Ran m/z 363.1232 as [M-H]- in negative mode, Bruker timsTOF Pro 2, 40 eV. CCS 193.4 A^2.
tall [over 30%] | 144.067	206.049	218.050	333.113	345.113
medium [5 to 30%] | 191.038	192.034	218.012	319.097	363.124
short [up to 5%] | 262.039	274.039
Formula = C17H21ClN4O3
Smiles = CN1CCOC(C(=O)Nc2cc(-c3ccc(Cl)cc3)nn2CCO)C1
